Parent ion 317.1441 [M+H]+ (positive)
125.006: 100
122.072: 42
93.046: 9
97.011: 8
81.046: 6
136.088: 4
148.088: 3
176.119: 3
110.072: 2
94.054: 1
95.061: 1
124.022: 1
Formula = C16H20N4OS
Smiles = Cc1nccc(N2CCC(NC(=O)c3ccc(C)s3)CC2)n1
Name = 5-methyl-N-[1-(2-methylpyrimidin-4-yl)piperidin-4-yl]thiophene-2-carboxamide
Instrument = Bruker timsTOF Pro 2
Collision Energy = 60 eV
Ccs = 181.4
